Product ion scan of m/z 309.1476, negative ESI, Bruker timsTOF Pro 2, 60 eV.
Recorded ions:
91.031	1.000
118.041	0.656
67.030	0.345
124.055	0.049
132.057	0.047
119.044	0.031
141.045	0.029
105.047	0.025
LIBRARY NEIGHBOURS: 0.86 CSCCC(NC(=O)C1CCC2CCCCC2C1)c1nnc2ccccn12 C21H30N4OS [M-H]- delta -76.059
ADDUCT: [M-H]-
NEUTRAL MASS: 310.1542
CANDIDATE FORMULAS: C16H18N6O (+2.2 ppm), C12H23FN2O6 (+2.8 ppm), C12H24ClFN4O2 (-7.4 ppm), C9H23N6O4P (+9.8 ppm); 33 CHNOPSFCl formulas within 10 ppm
FORMULA: C16H18N6O
PRECURSOR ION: C16H17N6O-
SMILES: CNC(=O)c1ccn(C2CCCN(c3ccc(C#N)cn3)C2)n1
NAME: 1-[1-(5-cyanopyridin-2-yl)piperidin-3-yl]-N-methyl-1H-pyrazole-3-carboxamide
